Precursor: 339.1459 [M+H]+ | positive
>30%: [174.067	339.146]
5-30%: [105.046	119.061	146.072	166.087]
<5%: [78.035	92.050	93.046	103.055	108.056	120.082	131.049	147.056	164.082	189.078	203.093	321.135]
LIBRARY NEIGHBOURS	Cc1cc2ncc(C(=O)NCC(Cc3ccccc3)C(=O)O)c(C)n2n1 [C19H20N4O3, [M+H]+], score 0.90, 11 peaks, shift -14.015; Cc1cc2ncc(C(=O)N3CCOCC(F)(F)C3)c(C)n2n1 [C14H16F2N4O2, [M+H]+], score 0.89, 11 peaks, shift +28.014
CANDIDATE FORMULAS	C10H20ClFN8O2 (+1.3 ppm), C18H18N4O3 (+2.2 ppm), C14H26O7S (-3.8 ppm), C13H18F4N4O2 (+6.0 ppm); 53 CHNOPSFCl formulas within 10 ppm
FORMULA	C18H18N4O3
FRAGMENTS	203.093 C10H11N4O+, 174.067 C9H8N3O+, 166.087 C9H12NO2+, 146.072 C8H8N3+, 103.055 C8H7+
SMILES	Cc1cc2ncc(C(=O)NCC(C(=O)O)c3ccccc3)c(C)n2n1
NAME	3-({2,7-dimethylpyrazolo[1,5-a]pyrimidin-6-yl}formamido)-2-phenylpropanoic acid
INSTRUMENT	Bruker timsTOF Pro 2
COLLISION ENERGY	20/40/60 eV combined
CCS	184.3
